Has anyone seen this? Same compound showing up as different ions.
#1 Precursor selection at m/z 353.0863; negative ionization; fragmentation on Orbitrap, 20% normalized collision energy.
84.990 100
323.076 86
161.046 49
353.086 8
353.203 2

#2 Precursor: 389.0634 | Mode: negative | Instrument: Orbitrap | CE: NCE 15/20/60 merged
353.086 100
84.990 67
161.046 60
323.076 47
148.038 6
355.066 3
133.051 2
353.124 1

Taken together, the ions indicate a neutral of 354.0936 from 353.0863 as [M-H]-, 354.0940 from 389.0634 as [M+Cl]-.
1. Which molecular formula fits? C15H13F3N4O3
2. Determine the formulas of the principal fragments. from the [M-H]- precursor, 323.076 C14H10F3N4O2-, 161.046 C7H5N4O-, 84.990 CF3O-
3. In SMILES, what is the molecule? Cc1noc2ncnc(NC(CO)c3ccccc3OC(F)(F)F)c12
4. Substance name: 2-({3-methyl-[1,2]oxazolo[5,4-d]pyrimidin-4-yl}amino)-2-[2-(trifluoromethoxy)phenyl]ethan-1-ol
